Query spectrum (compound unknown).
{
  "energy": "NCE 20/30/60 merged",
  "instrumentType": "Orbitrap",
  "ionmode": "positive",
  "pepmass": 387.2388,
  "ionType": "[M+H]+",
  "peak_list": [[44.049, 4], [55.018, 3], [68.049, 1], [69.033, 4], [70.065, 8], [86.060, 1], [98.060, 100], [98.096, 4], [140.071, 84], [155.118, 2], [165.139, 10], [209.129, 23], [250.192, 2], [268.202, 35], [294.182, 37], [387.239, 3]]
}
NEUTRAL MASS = 386.2318
PRECURSOR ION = C21H31N4O3+
FRAGMENTS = 294.182 C15H24N3O3+; 268.202 C14H26N3O2+; 209.129 C11H17N2O2+; 165.139 C10H17N2+; 140.071 C7H10NO2+; 98.096 C6H12N+; 98.060 C5H8NO+; 70.065 C4H8N+
DIAGNOSTIC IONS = 70.065 = pyrrolinium (proline/pyrrolidine immonium)
FORMULA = C21H30N4O3
RDBE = 9
GROUPS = amide, lactam, urea, benzene ring, piperidine
SMILES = CN(CC1CCN(C(=O)Nc2ccccc2)CC1)C(=O)CCN1CCCC1=O
